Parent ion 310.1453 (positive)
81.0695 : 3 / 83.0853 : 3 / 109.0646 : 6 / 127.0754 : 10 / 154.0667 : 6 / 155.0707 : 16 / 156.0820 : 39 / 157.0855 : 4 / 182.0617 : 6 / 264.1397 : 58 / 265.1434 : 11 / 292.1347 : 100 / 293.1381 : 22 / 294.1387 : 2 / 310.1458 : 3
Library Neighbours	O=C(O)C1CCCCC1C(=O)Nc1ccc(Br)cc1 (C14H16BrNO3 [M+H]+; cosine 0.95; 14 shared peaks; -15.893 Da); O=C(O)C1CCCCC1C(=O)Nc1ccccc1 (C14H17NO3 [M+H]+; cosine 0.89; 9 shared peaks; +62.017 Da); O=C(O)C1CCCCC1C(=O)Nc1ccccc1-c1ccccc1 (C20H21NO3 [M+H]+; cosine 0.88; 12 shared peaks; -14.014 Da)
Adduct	[M+H]+
Formula	C16H20FNO4
Neutral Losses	H2O (water) to 292.1347; CH2O2 (formic acid (or H2O + CO)) to 264.1397
Name	3-[(4-ethoxy-2-fluorophenyl)carbamoyl]cyclohexane-1-carboxylic acid
Smiles	C1C(C(=O)O)CCCC1C(=O)Nc1ccc(OCC)cc1F
Instrument	Bruker timsTOF Pro 2
Collision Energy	20 eV
Ccs	174.2
